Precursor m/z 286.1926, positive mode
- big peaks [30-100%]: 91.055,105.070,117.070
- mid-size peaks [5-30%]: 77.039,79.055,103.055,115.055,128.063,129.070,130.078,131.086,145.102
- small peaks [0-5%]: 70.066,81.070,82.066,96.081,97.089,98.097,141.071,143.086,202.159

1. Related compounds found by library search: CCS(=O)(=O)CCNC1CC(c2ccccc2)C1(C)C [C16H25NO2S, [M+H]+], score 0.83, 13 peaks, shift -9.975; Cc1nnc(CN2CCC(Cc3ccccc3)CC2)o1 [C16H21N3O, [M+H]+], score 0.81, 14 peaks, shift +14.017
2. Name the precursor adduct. [M+H]+
3. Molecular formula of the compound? C17H23N3O
4. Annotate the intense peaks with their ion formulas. 131.086 C10H11+; 129.070 C10H9+; 117.070 C9H9+; 115.055 C9H7+; 105.070 C8H9+; 103.055 C8H7+; 91.055 C7H7+; 79.055 C6H7+
5. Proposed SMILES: Cc1noc(CN2CCCC(C)(c3ccccc3)CC2)n1
6. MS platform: Bruker timsTOF Pro 2
7. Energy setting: 60 eV
